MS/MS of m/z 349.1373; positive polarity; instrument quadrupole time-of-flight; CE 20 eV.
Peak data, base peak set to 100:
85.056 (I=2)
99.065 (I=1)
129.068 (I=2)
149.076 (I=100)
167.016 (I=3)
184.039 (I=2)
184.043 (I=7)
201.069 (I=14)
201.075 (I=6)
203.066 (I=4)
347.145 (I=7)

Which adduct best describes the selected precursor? [M+H]+
m/z 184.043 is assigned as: C8H10NO2S+
What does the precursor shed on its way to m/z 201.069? C10H9F
Which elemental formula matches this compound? C18H21FN2O2S
From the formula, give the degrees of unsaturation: 9
Structural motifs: secondary amine; sulfonamide; benzene ring; aryl fluoride
Write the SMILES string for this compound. CC1Cc2ccc(F)cc2C1NCCc1ccc(S(N)(=O)=O)cc1
